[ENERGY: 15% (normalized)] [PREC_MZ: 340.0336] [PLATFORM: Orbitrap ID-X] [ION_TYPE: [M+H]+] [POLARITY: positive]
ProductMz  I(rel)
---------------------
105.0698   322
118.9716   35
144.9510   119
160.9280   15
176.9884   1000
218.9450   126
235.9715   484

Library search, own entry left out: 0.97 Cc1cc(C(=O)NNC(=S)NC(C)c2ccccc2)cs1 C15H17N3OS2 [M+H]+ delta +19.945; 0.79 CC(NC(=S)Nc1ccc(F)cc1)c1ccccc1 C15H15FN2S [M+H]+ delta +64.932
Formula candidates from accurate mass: C10H13NO10S (+0.9 ppm), C14H14ClN3OS2 (-1.1 ppm), C9H11F2N5O3S2 (-2.4 ppm), C22H7ClFN (+3.6 ppm); 56 CHNOPSFCl formulas within 5 ppm
What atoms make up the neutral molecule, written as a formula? C14H14ClN3OS2
double_bond_equivalents: 9
Class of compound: Thiophenes / Thiophene carboxylic acids and derivatives
Identify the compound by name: 2-[(5-chloro-2-thienyl)carbonyl]-N-(1-phenylethyl)hydrazinecarbothioamide
Structure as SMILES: CC(NC(=S)NNC(=O)c1ccc(Cl)s1)c1ccccc1
